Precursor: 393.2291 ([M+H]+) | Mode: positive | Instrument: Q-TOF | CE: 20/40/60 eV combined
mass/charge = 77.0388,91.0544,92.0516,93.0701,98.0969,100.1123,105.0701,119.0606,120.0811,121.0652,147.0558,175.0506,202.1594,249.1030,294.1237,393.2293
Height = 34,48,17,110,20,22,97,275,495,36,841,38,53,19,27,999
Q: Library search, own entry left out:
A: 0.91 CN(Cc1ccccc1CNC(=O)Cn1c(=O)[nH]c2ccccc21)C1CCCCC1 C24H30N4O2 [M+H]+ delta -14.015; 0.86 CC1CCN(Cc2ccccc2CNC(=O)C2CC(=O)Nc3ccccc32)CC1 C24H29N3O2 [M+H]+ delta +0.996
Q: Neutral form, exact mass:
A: 392.2212
Q: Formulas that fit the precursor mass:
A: C10H27F3N10O3 (-0.4 ppm), C16H33F4N2O2P (+0.6 ppm), C18H31F3N4S (-0.8 ppm), C23H28N4O2 (+1.5 ppm); 55 CHNOPSFCl formulas within 10 ppm
Q: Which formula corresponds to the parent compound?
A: C23H28N4O2
Q: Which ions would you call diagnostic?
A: 91.0544 = benzyl/tropylium, 77.0388 = phenyl
Q: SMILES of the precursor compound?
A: CC1CCCN(Cc2ccccc2CNC(=O)Cn2c(=O)[nH]c3ccccc32)C1
Q: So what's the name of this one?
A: N-({2-[(3-methylpiperidin-1-yl)methyl]phenyl}methyl)-2-(2-oxo-2,3-dihydro-1H-1,3-benzodiazol-1-yl)acetamide
